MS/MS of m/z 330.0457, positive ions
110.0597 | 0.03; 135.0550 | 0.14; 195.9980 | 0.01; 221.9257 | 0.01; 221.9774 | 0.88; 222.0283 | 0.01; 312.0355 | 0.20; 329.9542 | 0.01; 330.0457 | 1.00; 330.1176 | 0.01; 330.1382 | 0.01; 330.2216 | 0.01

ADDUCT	[M+H]+
FORMULA	C16H12ClN3OS
PRECURSOR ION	C16H13ClN3OS+
SMILES	O=C(NCc1ccccn1)c1sc(Cl)nc1-c1ccccc1
INSTRUMENT	Orbitrap ID-X
COLLISION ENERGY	20% (normalized)
